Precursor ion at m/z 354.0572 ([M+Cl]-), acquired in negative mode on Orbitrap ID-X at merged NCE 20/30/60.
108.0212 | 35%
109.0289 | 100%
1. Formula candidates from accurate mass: C16H17NO4S (-0.1 ppm), C8H19ClFN5O3S (-1.0 ppm), C9H23ClN3O3PS (-2.6 ppm), C16H15ClFN3O (-3.0 ppm), C11H12F3N5O3 (-4.5 ppm); 31 CHNOPSFCl formulas within 5 ppm
2. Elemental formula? C16H17NO4S
3. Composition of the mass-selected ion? C16H17ClNO4S-
4. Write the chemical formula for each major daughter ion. 109.0289 C6H5O2-
5. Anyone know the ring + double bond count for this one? 9
6. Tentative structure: C(=O)(O)C(c1ccsc1)N(C)CC1COc2ccccc2O1
